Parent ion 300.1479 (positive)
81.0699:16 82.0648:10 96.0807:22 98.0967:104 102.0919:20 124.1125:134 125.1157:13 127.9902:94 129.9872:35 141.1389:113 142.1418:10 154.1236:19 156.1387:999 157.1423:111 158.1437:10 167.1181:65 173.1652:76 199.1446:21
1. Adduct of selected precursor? [M+H]+
2. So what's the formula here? C14H22ClN3O2
3. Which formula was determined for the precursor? C14H23ClN3O2+
4. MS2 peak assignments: 156.1387 C9H18NO+; 141.1389 C8H17N2+; 124.1125 C8H14N+
5. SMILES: COCCN1CCC(CNC(=O)c2cc(Cl)c[nH]2)CC1
6. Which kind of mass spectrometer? Bruker timsTOF Pro 2
7. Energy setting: 40 eV
8. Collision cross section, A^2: 173.3
